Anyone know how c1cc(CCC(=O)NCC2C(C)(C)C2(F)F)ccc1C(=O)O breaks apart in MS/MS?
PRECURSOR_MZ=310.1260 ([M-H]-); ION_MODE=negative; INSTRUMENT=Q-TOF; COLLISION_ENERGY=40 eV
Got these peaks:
m/z (Th)	RelativeIntensity
92.0503	19
94.0678	4
103.0564	29
121.0540	30
131.0508	4
134.0616	100
135.0707	24
148.0764	64
192.0852	3
